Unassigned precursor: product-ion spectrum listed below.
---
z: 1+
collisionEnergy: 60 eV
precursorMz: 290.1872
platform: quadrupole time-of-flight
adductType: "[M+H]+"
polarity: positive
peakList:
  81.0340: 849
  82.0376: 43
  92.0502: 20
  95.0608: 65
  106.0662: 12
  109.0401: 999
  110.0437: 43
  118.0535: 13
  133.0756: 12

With [M+H]+ as the ion type, we get M = 290.1872 - 1.0073 = 289.1799.
Elemental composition C16H23N3O2 (+3.1 ppm, RDBE 7), picked from 10 formulas within 10 ppm.
Working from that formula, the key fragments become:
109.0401 C5H5N2O+, loss of C11H19NO
81.0340 C5H5O+, loss of C11H19N3O
Here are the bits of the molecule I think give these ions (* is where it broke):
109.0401 *C(=O)c1cc(C)n(*)n1
81.0340 *Cc1ccoc1
Match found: C16H23N3O2 / CCC(CC)n1nc(C(=O)N(C)Cc2ccoc2)cc1C
